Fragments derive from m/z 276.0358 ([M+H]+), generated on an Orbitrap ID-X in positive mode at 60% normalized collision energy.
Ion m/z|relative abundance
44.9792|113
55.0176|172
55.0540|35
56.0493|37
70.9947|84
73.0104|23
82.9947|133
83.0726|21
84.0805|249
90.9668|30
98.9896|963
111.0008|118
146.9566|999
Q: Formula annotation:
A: C10H13NO4S2
Q: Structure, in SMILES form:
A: O=C(O)C1CCCCN1S(=O)(=O)c1cccs1
Q: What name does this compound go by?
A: 1-(thiophene-2-sulfonyl)piperidine-2-carboxylic acid
